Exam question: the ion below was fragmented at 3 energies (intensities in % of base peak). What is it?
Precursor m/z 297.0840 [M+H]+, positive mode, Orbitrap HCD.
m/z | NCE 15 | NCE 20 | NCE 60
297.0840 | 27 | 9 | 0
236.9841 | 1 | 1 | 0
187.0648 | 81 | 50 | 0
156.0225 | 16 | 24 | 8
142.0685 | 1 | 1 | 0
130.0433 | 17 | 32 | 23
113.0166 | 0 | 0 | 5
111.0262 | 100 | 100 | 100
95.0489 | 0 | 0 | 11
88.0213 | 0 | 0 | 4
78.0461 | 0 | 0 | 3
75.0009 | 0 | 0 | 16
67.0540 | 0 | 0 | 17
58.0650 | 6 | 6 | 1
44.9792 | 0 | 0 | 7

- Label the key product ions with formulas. 187.0648 C6H11N4OS+, 156.0225 C5H6N3OS+, 130.0433 C4H8N3S+, 111.0262 C6H7S+
- Top-ranked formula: C12H16N4OS2
- Compound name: 3-(5-ethyl-1,3,4-thiadiazol-2-yl)-1-methyl-1-[1-(thiophen-2-yl)ethyl]urea
- Give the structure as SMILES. n1nc(CC)sc1NC(=O)N(C)C(C)c1cccs1
